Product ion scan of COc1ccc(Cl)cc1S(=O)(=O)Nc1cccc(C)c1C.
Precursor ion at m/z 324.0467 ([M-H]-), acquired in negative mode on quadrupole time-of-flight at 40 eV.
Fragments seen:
63.962 2 O2S-
111.001 100 C6H4Cl-
120.082 55 C8H10N-
125.987 21 C6H3ClO-
141.011 34 C7H6ClO-
141.983 51
204.971 7 C7H6ClO3S-
204.979 4
208.080 3
228.059 7
244.054 24
324.049 7 C15H15ClNO3S-
